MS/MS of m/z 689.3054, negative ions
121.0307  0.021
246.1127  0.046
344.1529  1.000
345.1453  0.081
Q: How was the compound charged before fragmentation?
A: [2M-H]-
Q: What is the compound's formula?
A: C19H23NO5
Q: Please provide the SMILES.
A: O=C(O)C1CCC(C(=O)N(Cc2ccc3c(c2)OCO3)CC2CC2)C1
Q: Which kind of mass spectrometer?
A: Bruker timsTOF Pro 2
Q: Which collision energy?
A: stepped 20/40/60 eV
Q: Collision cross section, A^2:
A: 256.4
